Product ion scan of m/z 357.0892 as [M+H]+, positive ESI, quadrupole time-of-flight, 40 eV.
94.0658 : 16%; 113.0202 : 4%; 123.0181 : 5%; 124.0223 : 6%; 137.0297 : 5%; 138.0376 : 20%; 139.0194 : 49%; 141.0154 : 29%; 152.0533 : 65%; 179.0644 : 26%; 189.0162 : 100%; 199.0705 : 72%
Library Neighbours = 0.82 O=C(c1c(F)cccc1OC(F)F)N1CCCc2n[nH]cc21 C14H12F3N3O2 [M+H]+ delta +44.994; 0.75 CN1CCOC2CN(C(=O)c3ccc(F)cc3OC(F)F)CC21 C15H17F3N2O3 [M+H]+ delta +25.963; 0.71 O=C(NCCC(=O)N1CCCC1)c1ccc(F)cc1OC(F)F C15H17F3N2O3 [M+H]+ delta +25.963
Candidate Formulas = C9H20Cl2F2N4O4 (-2.9 ppm), C16H15F3N2O2S (+3.6 ppm), C11H22ClN4O3PS (-5.5 ppm), C14H15F2N4O3P (-8.6 ppm); 130 CHNOPSFCl formulas within 10 ppm
Formula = C16H15F3N2O2S
Fragments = 189.0162 C8H4F3O2+; 152.0533 C8H10NS+; 139.0194 C7H4FO2+; 138.0376 C7H8NS+; 137.0297 C7H7NS+
Rdbe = 9
Smiles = O=C(c1c(F)cccc1OC(F)F)N1CCC(c2nccs2)CC1
